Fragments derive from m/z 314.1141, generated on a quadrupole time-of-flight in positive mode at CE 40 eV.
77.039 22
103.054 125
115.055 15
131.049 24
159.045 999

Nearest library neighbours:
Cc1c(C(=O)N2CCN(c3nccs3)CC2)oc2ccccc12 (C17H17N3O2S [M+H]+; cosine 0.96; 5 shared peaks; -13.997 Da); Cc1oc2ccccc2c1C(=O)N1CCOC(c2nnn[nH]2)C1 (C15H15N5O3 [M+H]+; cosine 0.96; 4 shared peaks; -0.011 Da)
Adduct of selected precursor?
[M+H]+
Formula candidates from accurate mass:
C16H15N3O4 (+1.8 ppm), C12H22F2NO2PS (-2.8 ppm), C8H20ClN7O2S (-6.2 ppm), C9H20FN5O2S2 (+8.2 ppm); 45 CHNOPSFCl formulas within 10 ppm
Which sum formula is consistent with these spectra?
C16H15N3O4
Elemental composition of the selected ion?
C16H16N3O4+
Annotated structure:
Cc1c(C(=O)N2CCOCC2c2ncon2)oc2ccccc12
